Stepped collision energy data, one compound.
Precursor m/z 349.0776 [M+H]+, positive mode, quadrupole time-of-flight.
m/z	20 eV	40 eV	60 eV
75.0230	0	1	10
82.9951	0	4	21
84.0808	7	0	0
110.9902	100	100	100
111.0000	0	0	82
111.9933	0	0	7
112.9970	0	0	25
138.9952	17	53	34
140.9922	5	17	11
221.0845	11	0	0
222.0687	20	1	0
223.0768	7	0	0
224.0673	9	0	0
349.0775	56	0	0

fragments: 222.0687 C12H13ClNO+; 221.0845 C12H14ClN2+; 138.9952 C7H4ClO+; 111.0000 C6H4Cl+; 110.9902 C5H3OS+; 82.9951 C4H3S+
formula: C17H17ClN2O2S
smiles: O=C(NC1CCN(C(=O)c2cccc(Cl)c2)CC1)c1ccsc1
name: N-[1-(3-chlorobenzoyl)piperidin-4-yl]thiophene-3-carboxamide
